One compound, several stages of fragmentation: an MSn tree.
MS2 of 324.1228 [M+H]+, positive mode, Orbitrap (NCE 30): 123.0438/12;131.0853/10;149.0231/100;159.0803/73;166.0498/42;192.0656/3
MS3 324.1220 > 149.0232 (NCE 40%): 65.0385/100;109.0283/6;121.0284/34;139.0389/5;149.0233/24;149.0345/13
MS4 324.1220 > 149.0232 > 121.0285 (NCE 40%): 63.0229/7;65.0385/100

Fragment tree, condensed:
C19H18NO4+ -(C11H13NO)-> C8H5O3+ -(CO)-> C7H5O2+
{"formula": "C19H17NO4", "smiles": "c12ccccc1cc(CC(C)NC(=O)c1ccc3c(c1)OCO3)o2"}
